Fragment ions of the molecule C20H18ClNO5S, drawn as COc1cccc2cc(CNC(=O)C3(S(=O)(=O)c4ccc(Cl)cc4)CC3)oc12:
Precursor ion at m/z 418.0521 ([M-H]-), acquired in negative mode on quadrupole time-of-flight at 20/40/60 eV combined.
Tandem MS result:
111.001:60[C6H4Cl-] 126.011:102 132.021:176 147.045:160[C9H7O2-] 174.962:180[C6H4ClO2S-] 185.061:161 186.069:244 194.038:564 201.092:344 214.994:23[C9H8ClO2S-] 270.033:34 286.065:136 310.065:33 338.059:37 339.068:305[C19H15O4S-] 354.091:999
